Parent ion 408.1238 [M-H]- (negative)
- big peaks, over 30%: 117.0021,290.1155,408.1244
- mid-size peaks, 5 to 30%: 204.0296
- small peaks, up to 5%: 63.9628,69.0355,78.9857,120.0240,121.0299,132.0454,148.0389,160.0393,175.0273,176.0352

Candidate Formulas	C18H23N3O6S (+0.8 ppm), C14H16F5N7O2 (+6.1 ppm), C11H28N3O9PS (+6.6 ppm), C15H27N3O6S2 (-7.5 ppm), C19H21F2N3O3S (+9.6 ppm); 163 CHNOPSFCl formulas within 10 ppm
Formula	C18H23N3O6S
Precursor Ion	C18H22N3O6S-
Groups	amide; sulfone; tertiary amine; benzene ring; piperazine
Smiles	O=C(NCC(=O)N1CCN(C2CCS(=O)(=O)C2)CC1)c1ccc2c(c1)OCO2
Instrument	Bruker timsTOF Pro 2
Collision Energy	20/40/60 eV combined
Ccs	192.7
